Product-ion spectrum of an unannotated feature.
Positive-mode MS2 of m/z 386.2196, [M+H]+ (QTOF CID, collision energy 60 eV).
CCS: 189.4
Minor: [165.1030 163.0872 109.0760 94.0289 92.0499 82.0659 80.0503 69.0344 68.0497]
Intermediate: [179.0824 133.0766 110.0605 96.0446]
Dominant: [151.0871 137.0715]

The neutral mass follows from [M+H]+ as 386.2196 - 1.0073 = 385.2123 Da.
Candidates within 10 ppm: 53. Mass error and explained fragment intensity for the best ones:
C17H28FN5O4 -0.5 ppm, 100%
C18H32N3O4P -1.9 ppm, 100%
C19H32ClN3O3 -2.3 ppm, 100%
C20H27N5O3 +2.4 ppm, 100%
C15H28ClN9O +4.6 ppm, 100%
Fragment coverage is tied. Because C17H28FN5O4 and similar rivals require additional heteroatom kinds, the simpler C20H27N5O3 is chosen (+2.4 ppm; RDBE 10).
Top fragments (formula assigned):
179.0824 C9H11N2O2+, loss of C11H17N3O
151.0871 C8H11N2O+, loss of C12H17N3O2
137.0715 C7H9N2O+, loss of C13H19N3O2
133.0766 C8H9N2+, loss of C12H19N3O3
110.0605 C6H8NO+, loss of C14H20N4O2
96.0446 C5H6NO+, loss of C15H22N4O2
92.0499 C6H6N+, loss of C14H22N4O3
Bond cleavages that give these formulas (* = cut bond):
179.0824 *C(=O)CCc1c(C)nc(C)[nH]c1=O
151.0871 *CCc1c(C)nc(C)[nH]c1=O
137.0715 *Cc1c(C)nc(C)[nH]c1=O
110.0605 *COc1cccc(*)n1
Formula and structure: C20H27N5O3; CCOc1cccc(N2CCN(C(=O)CCc3c(C)nc(C)[nH]c3=O)CC2)n1
